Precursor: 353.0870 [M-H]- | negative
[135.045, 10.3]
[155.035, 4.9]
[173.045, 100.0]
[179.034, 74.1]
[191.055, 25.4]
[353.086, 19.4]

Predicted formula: C16H18O9
Formula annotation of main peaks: 191.055 C7H11O6-; 179.034 C9H7O4-; 173.045 C7H9O5-
Degree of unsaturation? 8
Compound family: Organooxygen compounds / Alcohols and polyols
Where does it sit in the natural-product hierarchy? Shikimates and Phenylpropanoids > Phenylpropanoids (C6-C3) > Cinnamic acids and derivatives
Structural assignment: O=C(C=Cc1ccc(O)c(O)c1)OC1C(O)CC(O)(C(=O)O)CC1O
Name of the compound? Cryptochlorogenic acid
Taxonomic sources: Prunus domestica, Morus alba, Cynara cardunculus, Coffea canephora, among others
Instrument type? Orbitrap ID-X
CE: NCE 20%
